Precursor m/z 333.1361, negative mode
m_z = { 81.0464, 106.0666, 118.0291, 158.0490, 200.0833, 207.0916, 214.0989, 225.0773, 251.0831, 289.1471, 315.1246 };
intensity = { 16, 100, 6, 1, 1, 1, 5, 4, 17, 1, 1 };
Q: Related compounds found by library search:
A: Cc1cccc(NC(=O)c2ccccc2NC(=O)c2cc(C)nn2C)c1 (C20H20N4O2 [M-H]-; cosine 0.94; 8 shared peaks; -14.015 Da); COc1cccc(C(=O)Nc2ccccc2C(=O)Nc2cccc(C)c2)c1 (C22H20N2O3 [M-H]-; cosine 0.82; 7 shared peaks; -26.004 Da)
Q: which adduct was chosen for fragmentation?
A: [M-H]-
Q: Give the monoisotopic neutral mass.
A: 334.1430
Q: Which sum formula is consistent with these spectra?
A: C19H18N4O2
Q: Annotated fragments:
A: 251.0831 C15H11N2O2-; 106.0666 C7H8N-; 81.0464 C4H5N2-
Q: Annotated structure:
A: Cc1cccc(NC(=O)c2ccccc2NC(=O)c2cncn2C)c1
Q: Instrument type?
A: Bruker timsTOF Pro 2
Q: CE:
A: 40 eV
Q: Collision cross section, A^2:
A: 180.2
